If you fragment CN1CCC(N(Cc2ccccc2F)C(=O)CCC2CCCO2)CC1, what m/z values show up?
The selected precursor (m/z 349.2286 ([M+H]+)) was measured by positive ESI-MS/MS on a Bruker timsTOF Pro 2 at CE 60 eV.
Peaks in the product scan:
Dominant (over 30%): 70.066 / 81.070 / 85.029 / 98.097
Intermediate (5 to 30%): 77.039 / 79.054 / 81.034 / 83.049 / 83.073 / 96.082 / 109.045 / 109.066 / 127.076
Minor (up to 5%): 71.049 / 83.030 / 85.065
Ion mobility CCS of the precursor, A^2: 181.8
